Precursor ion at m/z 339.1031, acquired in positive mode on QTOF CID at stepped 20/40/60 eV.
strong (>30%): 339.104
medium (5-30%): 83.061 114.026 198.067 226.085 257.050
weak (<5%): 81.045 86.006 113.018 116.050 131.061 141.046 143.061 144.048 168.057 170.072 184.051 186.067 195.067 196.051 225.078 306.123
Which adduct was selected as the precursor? [M+H]+
Possible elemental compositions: C14H19N4O2PS (-2.4 ppm), C16H14N6OS (+2.5 ppm), C9H18ClF3N4O4 (-3.1 ppm), C12H22N2O5S2 (-3.5 ppm); 93 CHNOPSFCl formulas within 10 ppm
Based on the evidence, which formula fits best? C16H14N6OS
Give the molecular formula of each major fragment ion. 257.050 C12H9N4OS+, 226.085 C12H10N4O+, 225.078 C12H9N4O+, 196.051 C11H6N3O+, 114.026 C4H6N2S+, 113.018 C4H5N2S+, 83.061 C4H7N2+
Give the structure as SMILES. Cn1ccnc1SCc1nc2c(cnn2-c2ccccc2)c(=O)[nH]1
